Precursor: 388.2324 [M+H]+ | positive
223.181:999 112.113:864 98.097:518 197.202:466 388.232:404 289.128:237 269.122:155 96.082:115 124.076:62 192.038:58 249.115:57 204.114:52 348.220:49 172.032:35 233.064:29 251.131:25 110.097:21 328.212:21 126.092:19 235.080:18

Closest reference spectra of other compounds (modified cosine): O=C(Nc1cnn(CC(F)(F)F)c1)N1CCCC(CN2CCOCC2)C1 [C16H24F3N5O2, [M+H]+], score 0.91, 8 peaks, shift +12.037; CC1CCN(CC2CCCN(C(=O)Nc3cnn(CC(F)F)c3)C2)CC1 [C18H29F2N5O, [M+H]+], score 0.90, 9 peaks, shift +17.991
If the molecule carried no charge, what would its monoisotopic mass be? 387.2246
Candidate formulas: C18H28F3N5O (+1.4 ppm), C18H34ClN5S (+7.2 ppm), C15H32ClF2N5O2 (+10.0 ppm); 46 CHNOPSFCl formulas within 10 ppm
Formula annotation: C18H28F3N5O
Which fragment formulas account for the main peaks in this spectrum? 289.128 C12H16F3N4O+; 269.122 C12H15F2N4O+; 223.181 C13H23N2O+; 197.202 C12H25N2+; 124.076 C7H10NO+; 112.113 C7H14N+; 98.097 C6H12N+; 96.082 C6H10N+
Substance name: N-[1-methyl-5-(trifluoromethyl)-1H-pyrazol-4-yl]-3-[(4-methylpiperidin-1-yl)methyl]piperidine-1-carboxamide
Q: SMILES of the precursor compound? CC1CCN(CC2CCCN(C(=O)Nc3cnn(C)c3C(F)(F)F)C2)CC1
Instrument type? Bruker timsTOF Pro 2
Collision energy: 40 eV
CCS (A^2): 184.8
